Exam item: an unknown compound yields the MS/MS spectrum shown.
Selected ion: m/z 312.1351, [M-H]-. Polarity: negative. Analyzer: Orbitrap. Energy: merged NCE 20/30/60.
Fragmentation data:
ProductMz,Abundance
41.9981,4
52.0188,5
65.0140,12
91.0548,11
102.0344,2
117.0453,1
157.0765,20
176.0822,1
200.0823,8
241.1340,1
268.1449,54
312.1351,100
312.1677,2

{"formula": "C17H19N3O3", "groups": "carboxylic acid; amide; benzene ring; piperidine; pyrazole", "smiles": "O=C(O)C1CCCN(C(=O)c2cnn(Cc3ccccc3)c2)C1"}
